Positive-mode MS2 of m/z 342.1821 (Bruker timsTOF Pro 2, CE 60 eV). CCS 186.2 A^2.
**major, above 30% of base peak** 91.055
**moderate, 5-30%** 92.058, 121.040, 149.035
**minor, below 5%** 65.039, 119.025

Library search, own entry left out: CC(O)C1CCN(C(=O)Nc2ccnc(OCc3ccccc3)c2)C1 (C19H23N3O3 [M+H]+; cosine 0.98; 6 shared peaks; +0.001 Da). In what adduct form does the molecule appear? [M+H]+. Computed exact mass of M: 341.1739. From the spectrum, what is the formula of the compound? C19H23N3O3. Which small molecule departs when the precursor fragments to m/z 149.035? C12H19NO. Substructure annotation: urea, benzene ring, pyridine. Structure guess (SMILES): CC1CN(C(=O)Nc2ccnc(OCc3ccccc3)c2)CCCO1.
